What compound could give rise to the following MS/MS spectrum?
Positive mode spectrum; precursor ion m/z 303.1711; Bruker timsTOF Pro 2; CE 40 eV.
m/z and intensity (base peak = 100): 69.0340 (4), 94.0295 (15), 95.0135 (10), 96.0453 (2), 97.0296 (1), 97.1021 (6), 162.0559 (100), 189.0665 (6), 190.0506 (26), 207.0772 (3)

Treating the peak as [M+H]+ leaves a neutral of 303.1711 - 1.0073 = 302.1638 Da.
How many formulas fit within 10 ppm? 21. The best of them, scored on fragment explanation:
C10H22N8OS +0.3 ppm, 100%
C12H25F3N2OS -0.5 ppm, 81%
C14H23FN2O4 -1.2 ppm, 100%
C17H22N2O3 +2.6 ppm, 100%
C12H23ClN6O +5.4 ppm, 99%
Parsimony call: C17H22N2O3 (+2.6 ppm, RDBE 8) beats C10H22N8OS, which covers the fragments equally but needs more heteroatom kinds.
Fragment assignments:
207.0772 C10H11N2O3+, loss of C7H12
190.0506 C10H8NO3+, loss of C7H15N
189.0665 C10H9N2O2+, loss of C7H14O
162.0559 C9H8NO2+, loss of C8H15NO
97.1021 C7H13+, loss of C10H10N2O3
94.0295 C5H4NO+, loss of C12H19NO2
69.0340 C4H5O+, loss of C13H18N2O2
Name: 2-[2-(furan-2-yl)-5-methyl-1,3-oxazol-4-yl]-N-[(1r,4r)-4-methylcyclohexyl]acetamide; Formula: C17H22N2O3; SMILES: Cc1oc(-c2ccco2)nc1CC(=O)NC1CCC(C)CC1
